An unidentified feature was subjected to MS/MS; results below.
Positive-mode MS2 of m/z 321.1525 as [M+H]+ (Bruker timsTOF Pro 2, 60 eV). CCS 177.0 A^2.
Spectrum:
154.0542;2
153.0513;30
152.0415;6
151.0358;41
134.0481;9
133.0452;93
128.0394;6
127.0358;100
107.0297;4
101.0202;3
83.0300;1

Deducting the [M+H]+ adduct from the precursor gives 321.1525 - 1.0073 = 320.1452 Da.
Within 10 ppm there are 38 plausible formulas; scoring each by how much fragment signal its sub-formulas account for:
C16H18F2N4O +1.1 ppm, 96%
C11H16N10O2 -1.7 ppm, 61%
C10H20N6O6 +2.5 ppm, 60%
C9H15F3N10 +5.9 ppm, 92%
We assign C16H18F2N4O, which fits the MS/MS peaks best (+1.1 ppm; RDBE = 9).
The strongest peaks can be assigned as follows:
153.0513 C9H7F2+, loss of C7H12N4O
151.0358 C9H5F2+, loss of C7H14N4O
133.0452 C9H6F+, loss of C7H13FN4O
Our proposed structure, OC1(Cn2ccnn2)CCN(CC=Cc2ccc(F)cc2F)C1, matches the formula C16H18F2N4O.
